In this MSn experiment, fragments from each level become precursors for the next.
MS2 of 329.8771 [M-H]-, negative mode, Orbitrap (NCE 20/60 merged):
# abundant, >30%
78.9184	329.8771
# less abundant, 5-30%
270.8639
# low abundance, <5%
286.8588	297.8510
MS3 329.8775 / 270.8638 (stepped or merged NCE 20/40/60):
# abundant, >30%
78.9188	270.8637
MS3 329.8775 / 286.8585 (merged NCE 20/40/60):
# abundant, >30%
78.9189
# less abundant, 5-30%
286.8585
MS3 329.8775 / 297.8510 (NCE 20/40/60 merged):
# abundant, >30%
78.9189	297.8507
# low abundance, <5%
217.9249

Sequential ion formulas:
C10H6Br2NO2-, minus C2H3O2 gives C8H3Br2N-
C10H6Br2NO2-, minus C2H3O gives C8H3Br2NO-
C10H6Br2NO2-, minus CH4O gives C9H2Br2NO-
Formula: C10H7Br2NO2
Class: Organoheterocyclic compounds > Indoles and derivatives
Smiles: c1(C(=O)OC)c[nH]c2cc(Br)c(Br)cc12
